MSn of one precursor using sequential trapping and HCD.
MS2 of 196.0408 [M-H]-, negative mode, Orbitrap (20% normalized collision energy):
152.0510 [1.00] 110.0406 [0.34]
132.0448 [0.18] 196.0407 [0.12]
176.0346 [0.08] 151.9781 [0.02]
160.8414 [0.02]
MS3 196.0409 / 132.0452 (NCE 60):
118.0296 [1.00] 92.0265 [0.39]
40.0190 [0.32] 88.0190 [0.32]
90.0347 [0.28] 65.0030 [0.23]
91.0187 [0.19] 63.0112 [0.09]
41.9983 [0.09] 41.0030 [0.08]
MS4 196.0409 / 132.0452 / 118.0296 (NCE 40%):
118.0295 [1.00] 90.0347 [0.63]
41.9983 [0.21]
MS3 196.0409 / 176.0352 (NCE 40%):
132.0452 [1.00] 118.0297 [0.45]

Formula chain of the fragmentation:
C9H7FNO3-, minus CHFO2 gives C8H6NO-, minus CH2 gives C7H4NO-
C9H7FNO3-, minus FH gives C9H6NO3-
Question: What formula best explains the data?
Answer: C9H8FNO3
Question: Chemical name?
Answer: 3-acetamido-4-fluorobenzoic acid
Question: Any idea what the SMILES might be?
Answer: CC(=O)Nc1cc(C(=O)O)ccc1F
